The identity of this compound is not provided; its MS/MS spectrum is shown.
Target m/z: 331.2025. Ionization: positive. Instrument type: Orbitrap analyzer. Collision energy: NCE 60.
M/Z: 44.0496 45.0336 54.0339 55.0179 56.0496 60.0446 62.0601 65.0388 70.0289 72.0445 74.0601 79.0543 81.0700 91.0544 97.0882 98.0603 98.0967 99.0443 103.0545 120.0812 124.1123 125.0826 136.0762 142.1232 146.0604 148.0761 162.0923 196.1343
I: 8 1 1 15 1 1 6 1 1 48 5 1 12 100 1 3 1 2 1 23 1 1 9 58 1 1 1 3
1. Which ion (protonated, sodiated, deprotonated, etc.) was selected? [M+H]+
2. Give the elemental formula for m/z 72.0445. C3H6NO+
3. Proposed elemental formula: C19H26N2O3
4. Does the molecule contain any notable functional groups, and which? amide; benzene ring; morpholine
5. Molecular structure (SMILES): O=C(Cc1ccccc1)NCCC(=O)N1CCOC2CCCCC21
